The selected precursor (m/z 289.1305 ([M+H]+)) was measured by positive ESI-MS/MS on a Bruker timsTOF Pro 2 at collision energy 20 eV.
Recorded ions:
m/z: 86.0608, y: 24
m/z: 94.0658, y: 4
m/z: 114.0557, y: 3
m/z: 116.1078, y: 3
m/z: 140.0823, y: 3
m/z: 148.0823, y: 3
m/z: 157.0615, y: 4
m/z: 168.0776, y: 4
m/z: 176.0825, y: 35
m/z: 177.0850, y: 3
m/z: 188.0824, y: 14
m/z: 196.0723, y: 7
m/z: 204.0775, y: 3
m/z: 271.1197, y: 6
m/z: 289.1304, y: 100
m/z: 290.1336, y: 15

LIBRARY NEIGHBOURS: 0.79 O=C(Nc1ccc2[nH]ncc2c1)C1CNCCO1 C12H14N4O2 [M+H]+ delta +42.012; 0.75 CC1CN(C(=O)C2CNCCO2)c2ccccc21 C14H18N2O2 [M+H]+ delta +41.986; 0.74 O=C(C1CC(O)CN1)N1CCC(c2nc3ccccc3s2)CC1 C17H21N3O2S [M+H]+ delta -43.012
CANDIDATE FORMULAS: C8H22Cl2N6O (0.0 ppm), C9H19F3N4OS (+0.2 ppm), C14H16N4O3 (+3.4 ppm), C8H17N8O2P (+7.0 ppm), C9H16F4N4O2 (+7.9 ppm); 29 CHNOPSFCl formulas within 10 ppm
FORMULA: C14H16N4O3
SMILES: O=C(Cc1noc(C2CNCCO2)n1)Nc1ccccc1
